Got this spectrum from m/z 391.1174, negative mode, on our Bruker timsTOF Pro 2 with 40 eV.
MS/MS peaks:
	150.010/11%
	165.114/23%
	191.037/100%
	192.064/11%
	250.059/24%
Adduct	[M+HCOO]-
Neutral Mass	346.1197
Formula	C17H19ClN4O2
Rdbe	10
Smiles	Cc1nn(-c2ccc(Cl)cc2)cc1C(=O)N(C)C1CC(C(N)=O)C1
